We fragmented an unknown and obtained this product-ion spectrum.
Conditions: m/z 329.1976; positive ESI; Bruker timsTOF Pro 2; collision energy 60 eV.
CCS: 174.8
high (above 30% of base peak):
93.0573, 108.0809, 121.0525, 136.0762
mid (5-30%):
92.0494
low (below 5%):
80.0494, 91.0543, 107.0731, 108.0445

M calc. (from [M+H]+): 329.1976 - 1.0073 = 328.1903 Da
Accurate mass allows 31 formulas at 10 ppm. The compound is C18H24N4O2 (+1.2 ppm, 9 rings plus double bonds).
Diagnostic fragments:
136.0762 C8H10NO+, loss of C10H15N3O
108.0809 C7H10N+, loss of C11H15N3O2
108.0445 C6H6NO+, loss of C12H19N3O
107.0731 C7H9N+, loss of C11H16N3O2
93.0573 C6H7N+, loss of C12H18N3O2
92.0494 C6H6N+, loss of C12H19N3O2
80.0494 C5H6N+, loss of C13H19N3O2
Formula C18H24N4O2 - structure CCc1c(C(=O)N2CC3CCCC3(c3nc(C)no3)C2)ccn1C.
